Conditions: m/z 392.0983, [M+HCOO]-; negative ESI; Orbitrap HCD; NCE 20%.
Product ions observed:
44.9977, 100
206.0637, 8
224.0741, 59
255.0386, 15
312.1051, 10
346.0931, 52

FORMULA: C18H21NO2S2
GROUPS: amide; alcohol; thioether; benzene ring; thiophene
SMILES: c12ccsc1CCCC2(O)CNC(=O)CSCc1ccccc1
